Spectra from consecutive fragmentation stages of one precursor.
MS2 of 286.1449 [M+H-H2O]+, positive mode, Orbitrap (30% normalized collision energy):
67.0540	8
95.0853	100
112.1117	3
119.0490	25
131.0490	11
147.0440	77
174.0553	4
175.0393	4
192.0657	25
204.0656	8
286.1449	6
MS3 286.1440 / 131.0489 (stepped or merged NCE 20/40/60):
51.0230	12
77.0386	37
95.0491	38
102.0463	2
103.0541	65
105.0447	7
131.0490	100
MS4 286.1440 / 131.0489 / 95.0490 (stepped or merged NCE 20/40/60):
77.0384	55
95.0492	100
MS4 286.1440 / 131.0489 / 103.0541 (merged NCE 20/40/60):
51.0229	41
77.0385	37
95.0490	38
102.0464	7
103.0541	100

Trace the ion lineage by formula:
C17H20NO3+, minus C8H13NO2 gives C9H7O+, minus C3 gives C6H7O+
C17H20NO3+, minus C8H13NO2 gives C9H7O+, minus CO gives C8H7+
Chemical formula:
C17H21NO4
Structure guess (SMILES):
O=C1OC(C(=O)NCC2(O)CCCCC2)Cc2ccccc21
